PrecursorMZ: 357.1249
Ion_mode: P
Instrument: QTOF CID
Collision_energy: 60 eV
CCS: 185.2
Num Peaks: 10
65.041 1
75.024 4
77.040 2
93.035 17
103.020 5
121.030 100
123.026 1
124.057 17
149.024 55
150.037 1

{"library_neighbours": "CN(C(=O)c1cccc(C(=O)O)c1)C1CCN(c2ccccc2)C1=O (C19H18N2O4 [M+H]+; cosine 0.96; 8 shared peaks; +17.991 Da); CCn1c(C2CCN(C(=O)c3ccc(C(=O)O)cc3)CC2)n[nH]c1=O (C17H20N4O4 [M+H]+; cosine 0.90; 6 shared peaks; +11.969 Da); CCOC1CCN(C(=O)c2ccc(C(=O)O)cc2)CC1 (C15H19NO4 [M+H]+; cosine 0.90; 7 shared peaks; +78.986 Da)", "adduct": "[M+H]+", "neutral_mass": "356.1172", "candidate_formulas": "C19H17FN2O4 (+1.1 ppm), C15H24F3O2PS (-2.9 ppm), C9H18ClF5N6O (+7.1 ppm), C8H18F5N6O2P (+7.6 ppm), C16H21FN2O4S (-8.4 ppm); 102 CHNOPSFCl formulas within 10 ppm", "formula": "C19H17FN2O4", "fragments": "124.057 C7H7FN+", "smiles": "CN(C(=O)c1cccc(C(=O)O)c1)C1CCN(c2ccccc2F)C1=O"}
